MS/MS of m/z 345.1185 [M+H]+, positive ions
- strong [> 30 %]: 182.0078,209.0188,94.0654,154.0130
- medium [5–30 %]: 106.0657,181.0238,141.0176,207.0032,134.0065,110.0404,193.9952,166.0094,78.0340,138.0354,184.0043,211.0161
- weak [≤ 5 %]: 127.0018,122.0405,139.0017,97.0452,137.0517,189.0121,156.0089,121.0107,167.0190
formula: C17H17FN4OS
precursor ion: C17H18FN4OS+
fragments: 209.0188 C9H6FN2OS+, 154.0130 C7H5FNS+, 94.0654 C6H8N+
smiles: Cc1c(F)ccc2sc(NC(=O)N(C)CCc3ccccn3)nc12
instrument: Bruker timsTOF Pro 2
collision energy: 60 eV
ccs: 180.0
